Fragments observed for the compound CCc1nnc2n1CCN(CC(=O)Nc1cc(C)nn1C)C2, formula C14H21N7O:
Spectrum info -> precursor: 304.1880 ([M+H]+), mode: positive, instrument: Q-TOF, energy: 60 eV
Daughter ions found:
124.088:100[C6H10N3+] 112.088:85[C5H10N3+] 110.072:81[C5H8N3+] 135.093:69 121.078:56[C7H9N2+] 136.089:53[C7H10N3+] 122.085:48[C7H10N2+] 151.099:40[C7H11N4+] 137.108:39 138.067:38[C6H8N3O+] 137.086:37 107.062:34[C6H7N2+] 98.072:29[C4H8N3+] 97.064:27 94.066:25 95.062:23[C5H7N2+] 96.057:20[C4H6N3+] 80.051:19[C5H6N+] 81.046:15[C4H5N2+] 119.062:15[C7H7N2+]
CCS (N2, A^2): 175.6
